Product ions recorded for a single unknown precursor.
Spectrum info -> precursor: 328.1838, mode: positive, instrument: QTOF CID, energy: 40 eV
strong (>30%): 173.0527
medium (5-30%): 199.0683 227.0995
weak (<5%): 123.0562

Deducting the [M+H]+ adduct from the precursor gives 328.1838 - 1.0073 = 327.1765 Da.
Mass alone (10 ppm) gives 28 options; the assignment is C16H23F2N3O2, error +2.1 ppm, RDBE 6.
Given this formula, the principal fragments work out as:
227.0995 C11H13F2N2O+, loss of C5H11NO
199.0683 C9H9F2N2O+, loss of C7H15NO
173.0527 C7H7F2N2O+, loss of C9H17NO
Record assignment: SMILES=CC1CN(C2CCN(c3ccc(OC(F)F)cn3)CC2)CCO1; formula=C16H23F2N3O2
